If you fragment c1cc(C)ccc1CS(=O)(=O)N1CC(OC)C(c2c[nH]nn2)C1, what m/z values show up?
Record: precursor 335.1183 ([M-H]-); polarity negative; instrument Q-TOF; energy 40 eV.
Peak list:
strong (>30%): 167.0935 [C7H11N4O-]
medium (5-30%): 108.0564 [C5H6N3-] 135.0679 [C6H7N4-]
weak (<5%): 107.0492
